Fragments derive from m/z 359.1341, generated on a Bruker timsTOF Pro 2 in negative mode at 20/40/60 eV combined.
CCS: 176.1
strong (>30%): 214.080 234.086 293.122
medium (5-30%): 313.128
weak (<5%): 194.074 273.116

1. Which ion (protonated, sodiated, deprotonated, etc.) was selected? [M+HCOO]-
2. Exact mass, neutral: 314.1354
3. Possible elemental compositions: C14H17F3N4O (+1.4 ppm), C11H18F4N4O2 (-2.2 ppm), C11H18N6O5 (+6.5 ppm), C16H20F2O4 (+9.3 ppm); 43 CHNOPSFCl formulas within 10 ppm
4. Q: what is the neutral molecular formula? C14H17F3N4O
5. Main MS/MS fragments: 313.128 C14H16F3N4O-; 293.122 C14H15F2N4O-; 234.086 C9H11F3N3O-; 214.080 C9H10F2N3O-; 194.074 C9H9FN3O-
6. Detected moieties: amide, pyrazole, trifluoromethyl
7. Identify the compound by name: 2-[3,5-dimethyl-1-(2,2,2-trifluoroethyl)-1H-pyrazol-4-yl]-N-[(1H-pyrrol-2-yl)methyl]acetamide
8. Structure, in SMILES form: n1c(C)c(CC(=O)NCc2ccc[nH]2)c(C)n1CC(F)(F)F
